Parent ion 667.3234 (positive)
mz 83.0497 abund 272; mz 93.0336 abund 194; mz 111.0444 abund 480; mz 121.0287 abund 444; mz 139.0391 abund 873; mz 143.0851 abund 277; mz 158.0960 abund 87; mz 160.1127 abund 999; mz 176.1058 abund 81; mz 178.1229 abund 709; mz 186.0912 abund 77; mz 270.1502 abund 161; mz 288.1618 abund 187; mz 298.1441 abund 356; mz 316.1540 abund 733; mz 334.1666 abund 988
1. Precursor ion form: [2M+H]+
2. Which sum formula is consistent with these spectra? C18H23NO5
3. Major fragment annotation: 334.1666 C18H24NO5+; 316.1540 C18H22NO4+; 298.1441 C18H20NO3+; 178.1229 C11H16NO+; 160.1127 C11H14N+; 139.0391 C7H7O3+; 121.0287 C7H5O2+; 111.0444 C6H7O2+
4. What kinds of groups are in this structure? amide, alcohol, benzene ring, pyrrolidine
5. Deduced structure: O=C(C1=CC(O)C(O)C(O)C1)N1CCC(CO)(c2ccccc2)C1
6. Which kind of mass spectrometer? Bruker timsTOF Pro 2
7. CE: 60 eV
8. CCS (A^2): 256.6
